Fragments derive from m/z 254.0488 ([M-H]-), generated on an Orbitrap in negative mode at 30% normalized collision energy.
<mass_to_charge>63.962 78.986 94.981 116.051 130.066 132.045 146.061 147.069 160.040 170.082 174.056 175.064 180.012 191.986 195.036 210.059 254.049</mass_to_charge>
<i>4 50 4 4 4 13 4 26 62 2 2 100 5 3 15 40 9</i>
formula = C11H13NO4S
groups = carboxylic acid; aniline nitrogen; sulfonamide; benzene ring
smiles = CC1Cc2cc(C(=O)O)ccc2N1S(C)(=O)=O
